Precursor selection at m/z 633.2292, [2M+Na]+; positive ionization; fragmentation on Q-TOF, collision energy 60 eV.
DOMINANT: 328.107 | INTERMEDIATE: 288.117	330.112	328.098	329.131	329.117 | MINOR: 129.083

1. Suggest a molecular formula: C15H19N3O2S
